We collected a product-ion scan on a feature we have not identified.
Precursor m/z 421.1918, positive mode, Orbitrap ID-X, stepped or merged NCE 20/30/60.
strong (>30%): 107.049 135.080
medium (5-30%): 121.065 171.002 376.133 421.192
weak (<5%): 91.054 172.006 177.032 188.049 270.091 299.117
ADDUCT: [M+H]+
FORMULA: C20H28N4O4S
NAME: N-[(4-ETHOXYPHENYL)METHYL]-1-[(1-ETHYL-1H-IMIDAZOL-4-YL)SULFONYL]PIPERIDINE-4-CARBOXAMIDE
SMILES: CCOc1ccc(CNC(=O)C2CCN(S(=O)(=O)c3cn(CC)cn3)CC2)cc1
